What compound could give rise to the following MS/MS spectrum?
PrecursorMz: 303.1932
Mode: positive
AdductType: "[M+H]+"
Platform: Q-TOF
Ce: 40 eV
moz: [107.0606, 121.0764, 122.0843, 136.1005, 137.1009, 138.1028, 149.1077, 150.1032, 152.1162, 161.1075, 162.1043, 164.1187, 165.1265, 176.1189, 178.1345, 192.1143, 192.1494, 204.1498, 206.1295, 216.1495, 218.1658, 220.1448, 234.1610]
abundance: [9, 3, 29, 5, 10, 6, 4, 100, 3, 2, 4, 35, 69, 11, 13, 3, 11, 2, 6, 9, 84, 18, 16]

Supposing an [M+H]+ ion, M works out to 303.1932 - 1.0073 = 302.1859 Da.
Formula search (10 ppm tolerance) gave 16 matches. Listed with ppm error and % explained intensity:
C15H22N6O +1.4 ppm, 97%
C12H23FN6O2 -2.4 ppm, 88%
C13H27N4O2P -4.1 ppm, 64%
Consensus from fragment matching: C15H22N6O (+1.4 ppm error, RDBE 8).
Can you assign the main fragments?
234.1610 C13H20N3O+, loss of C2H3N3
220.1448 C12H18N3O+, loss of C3H5N3
218.1658 C13H20N3+, loss of C2H3N3O
192.1494 C11H18N3+, loss of C4H5N3O
178.1345 C10H16N3+, loss of C5H7N3O
176.1189 C10H14N3+, loss of C5H9N3O
164.1187 C9H14N3+, loss of C6H9N3O
150.1032 C8H12N3+, loss of C7H11N3O
122.0843 C7H10N2+, loss of C8H13N4O
Substructures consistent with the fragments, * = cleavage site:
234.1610 *CC1(O)CCCN(c2cc(CC)nc(C)n2)C1
220.1448 *C1(O)CCCN(c2cc(CC)nc(C)n2)C1
218.1658 *CC1(*)CCCN(c2cc(CC)nc(C)n2)C1
192.1494 *CCCN(C*)c1cc(CC)nc(C)n1
Everything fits 1-(6-ethyl-2-methylpyrimidin-4-yl)-3-[(1H-1,2,3-triazol-1-yl)methyl]piperidin-3-ol, C15H22N6O, SMILES CCc1cc(N2CCCC(O)(Cn3ccnn3)C2)nc(C)n1.
